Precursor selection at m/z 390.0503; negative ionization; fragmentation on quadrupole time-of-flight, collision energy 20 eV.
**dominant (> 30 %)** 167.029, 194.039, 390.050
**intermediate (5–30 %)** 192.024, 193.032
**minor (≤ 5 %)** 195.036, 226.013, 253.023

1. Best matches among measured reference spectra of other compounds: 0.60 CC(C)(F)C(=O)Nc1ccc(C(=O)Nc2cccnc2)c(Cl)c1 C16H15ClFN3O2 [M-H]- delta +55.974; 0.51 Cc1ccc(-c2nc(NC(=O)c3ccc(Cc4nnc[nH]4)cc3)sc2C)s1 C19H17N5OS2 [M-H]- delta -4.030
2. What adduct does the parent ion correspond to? [M-H]-
3. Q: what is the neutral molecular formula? C16H14FN5O2S2
4. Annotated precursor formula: C16H13FN5O2S2-
5. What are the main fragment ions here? 253.023 C9H9N4OS2-, 167.029 C7H7N2OS-
6. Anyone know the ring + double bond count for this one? 12
7. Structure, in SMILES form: Cc1nc(SCc2nnc(C(=O)Nc3ccc(F)cc3)s2)nc(O)c1C
